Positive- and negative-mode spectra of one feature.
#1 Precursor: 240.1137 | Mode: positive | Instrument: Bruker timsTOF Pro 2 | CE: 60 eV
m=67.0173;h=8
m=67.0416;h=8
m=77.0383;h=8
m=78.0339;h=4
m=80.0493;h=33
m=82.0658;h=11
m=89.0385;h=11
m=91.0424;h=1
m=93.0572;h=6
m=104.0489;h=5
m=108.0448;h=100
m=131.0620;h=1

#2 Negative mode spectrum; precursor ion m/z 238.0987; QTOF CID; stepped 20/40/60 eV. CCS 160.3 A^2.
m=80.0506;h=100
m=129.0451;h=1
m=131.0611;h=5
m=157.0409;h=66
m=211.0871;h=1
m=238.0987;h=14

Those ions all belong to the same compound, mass 239.1064 from 240.1137 as [M+H]+, 239.1060 from 238.0987 as [M-H]-.
Which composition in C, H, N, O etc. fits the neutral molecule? C14H13N3O. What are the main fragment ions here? from the [M-H]- precursor, 157.0409 C9H5N2O-; 131.0611 C8H7N2-; 80.0506 C5H6N-. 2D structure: Cc1[nH]ccc1C(=O)Nc1ccc(CC#N)cc1.
